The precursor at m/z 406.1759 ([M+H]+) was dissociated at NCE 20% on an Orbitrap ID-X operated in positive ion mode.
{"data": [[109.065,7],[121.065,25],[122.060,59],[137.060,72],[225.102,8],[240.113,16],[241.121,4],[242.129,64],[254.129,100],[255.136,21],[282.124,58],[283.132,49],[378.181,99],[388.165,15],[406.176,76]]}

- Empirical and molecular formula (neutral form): C23H23N3O4
- Connectivity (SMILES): O(C)c1ccc(-n2c(C)c(C)c(C#N)c2NC(=O)COc2ccc(OC)cc2)cc1
